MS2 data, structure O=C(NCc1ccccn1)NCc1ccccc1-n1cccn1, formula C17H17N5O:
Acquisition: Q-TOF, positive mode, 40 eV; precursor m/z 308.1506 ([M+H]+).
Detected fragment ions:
92.0496(85),
109.0762(23),
117.0573(6),
130.0651(22),
135.0556(40),
156.0678(3),
157.0762(100)
